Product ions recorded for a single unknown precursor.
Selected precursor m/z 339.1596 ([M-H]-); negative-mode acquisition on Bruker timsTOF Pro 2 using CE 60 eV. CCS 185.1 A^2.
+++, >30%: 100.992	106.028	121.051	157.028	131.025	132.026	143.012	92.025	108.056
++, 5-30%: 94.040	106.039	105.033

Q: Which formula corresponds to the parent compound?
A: C16H25ClN4O2
Q: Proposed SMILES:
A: CC(O)(CNc1ncc(Cl)c(NCC(C)(O)C2CC2)n1)C1CC1
Q: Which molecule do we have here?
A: 1-({5-chloro-2-[(2-cyclopropyl-2-hydroxypropyl)amino]pyrimidin-4-yl}amino)-2-cyclopropylpropan-2-ol
